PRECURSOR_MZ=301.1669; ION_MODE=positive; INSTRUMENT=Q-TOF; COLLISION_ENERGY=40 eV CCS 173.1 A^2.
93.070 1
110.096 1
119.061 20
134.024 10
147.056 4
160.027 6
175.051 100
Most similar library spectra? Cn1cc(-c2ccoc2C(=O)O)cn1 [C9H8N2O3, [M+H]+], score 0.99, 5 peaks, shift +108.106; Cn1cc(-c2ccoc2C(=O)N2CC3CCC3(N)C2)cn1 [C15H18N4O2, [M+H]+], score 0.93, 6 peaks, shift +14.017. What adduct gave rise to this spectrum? [M+H]+. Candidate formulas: C14H25N2O3P (-2.2 ppm), C16H20N4O2 (+3.3 ppm), C8H24N6O4S (+5.5 ppm), C15H24O6 (+7.8 ppm), C9H17FN10O (+8.5 ppm); 24 CHNOPSFCl formulas within 10 ppm. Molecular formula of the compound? C16H20N4O2. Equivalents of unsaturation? 9. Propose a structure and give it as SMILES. Cn1cc(-c2ccoc2C(=O)N2CC3CCCC3(N)C2)cn1.
